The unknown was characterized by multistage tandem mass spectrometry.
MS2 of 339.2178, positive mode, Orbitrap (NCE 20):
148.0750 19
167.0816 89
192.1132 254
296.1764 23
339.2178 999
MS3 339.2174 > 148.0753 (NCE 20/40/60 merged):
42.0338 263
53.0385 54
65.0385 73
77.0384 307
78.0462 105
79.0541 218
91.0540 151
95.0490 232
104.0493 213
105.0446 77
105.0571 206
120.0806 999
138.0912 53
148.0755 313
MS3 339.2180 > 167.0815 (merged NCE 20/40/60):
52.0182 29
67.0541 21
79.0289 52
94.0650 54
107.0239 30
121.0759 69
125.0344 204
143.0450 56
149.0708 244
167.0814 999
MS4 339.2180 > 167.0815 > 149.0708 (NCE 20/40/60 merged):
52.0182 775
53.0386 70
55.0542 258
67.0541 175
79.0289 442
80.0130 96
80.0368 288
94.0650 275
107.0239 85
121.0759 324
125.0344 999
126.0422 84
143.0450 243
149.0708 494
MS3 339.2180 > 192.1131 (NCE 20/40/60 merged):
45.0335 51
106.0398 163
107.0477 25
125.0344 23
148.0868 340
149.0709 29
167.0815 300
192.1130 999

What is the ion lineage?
C20H27N4O+ -(C10H13N)-> C10H14N3O+
{"adduct": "[M+H]+", "formula": "C20H26N4O", "name": "1-(2,3-DIMETHYLPHENYL)-4-{5H,6H,7H,8H-IMIDAZO[1,2-A]PYRIDINE-2-CARBONYL}PIPERAZINE", "smiles": "Cc1cccc(N2CCN(C(=O)c3cn4c(n3)CCCC4)CC2)c1C"}
